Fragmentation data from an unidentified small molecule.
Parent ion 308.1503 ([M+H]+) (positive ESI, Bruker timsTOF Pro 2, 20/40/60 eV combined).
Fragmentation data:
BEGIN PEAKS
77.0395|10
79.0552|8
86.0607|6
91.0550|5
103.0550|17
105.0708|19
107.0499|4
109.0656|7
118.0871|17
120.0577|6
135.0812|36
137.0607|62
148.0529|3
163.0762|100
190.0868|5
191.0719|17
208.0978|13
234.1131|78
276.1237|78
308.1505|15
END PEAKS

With [M+H]+ as the ion type, we get M = 308.1503 - 1.0073 = 307.1430.
Within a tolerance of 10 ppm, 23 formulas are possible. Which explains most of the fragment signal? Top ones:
C16H21NO5 +3.4 ppm, 100%
C14H18FN5O2 -4.7 ppm, 81%
C10H22N5O4P +6.8 ppm, 76%
C9H18FN7O4 +8.4 ppm, 96%
C7H20F3N7OS +9.1 ppm, 85%
best_formula=C16H21NO5 ppm_error=+3.4 rdbe=7
Fragment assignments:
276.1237 C15H18NO4+, loss of methanol (CH4O)
234.1131 C13H16NO3+, loss of C3H6O2 (methyl acetate or propionic acid)
163.0762 C10H11O2+, loss of C6H11NO3
137.0607 C8H9O2+, loss of C8H13NO3
135.0812 C9H11O+, loss of C7H11NO4
105.0708 C8H9+, loss of C8H13NO5
103.0550 C8H7+, loss of C8H15NO5
Spectrum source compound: COC(=O)CC(C)NC(=O)C1COc2cc(OC)ccc2C1, C16H21NO5.
